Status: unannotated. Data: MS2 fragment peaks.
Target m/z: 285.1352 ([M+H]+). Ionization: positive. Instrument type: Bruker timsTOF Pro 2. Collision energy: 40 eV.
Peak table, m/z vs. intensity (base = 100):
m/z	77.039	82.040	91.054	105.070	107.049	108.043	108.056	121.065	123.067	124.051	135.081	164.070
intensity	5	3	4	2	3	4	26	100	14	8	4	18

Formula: C15H16N4O2
Groups: methoxy; benzene ring; pyrazole
Smiles: COc1ccc(CCc2nc(-c3cnn(C)c3)no2)cc1
